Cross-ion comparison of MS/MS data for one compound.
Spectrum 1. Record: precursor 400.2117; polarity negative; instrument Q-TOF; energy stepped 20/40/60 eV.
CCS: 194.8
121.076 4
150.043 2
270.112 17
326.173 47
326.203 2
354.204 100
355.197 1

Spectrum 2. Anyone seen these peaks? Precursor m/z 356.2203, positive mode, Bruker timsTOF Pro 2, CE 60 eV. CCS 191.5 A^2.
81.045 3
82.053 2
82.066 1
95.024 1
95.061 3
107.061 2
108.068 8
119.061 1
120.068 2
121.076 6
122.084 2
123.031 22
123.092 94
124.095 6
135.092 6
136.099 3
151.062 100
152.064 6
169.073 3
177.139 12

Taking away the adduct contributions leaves 355.2135 from 400.2117 as [M+HCOO]-, 355.2130 from 356.2203 as [M+H]+.
Q: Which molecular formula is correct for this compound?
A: C18H25N7O
Q: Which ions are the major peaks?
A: from the [M+HCOO]- precursor, 354.204 C18H24N7O-, 326.173 C16H20N7O-, 121.076 C7H9N2-
Q: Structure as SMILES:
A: CC1(C)CN(C(=O)c2nc3n(n2)CCCN3)C1c1nccn1CC1CC1
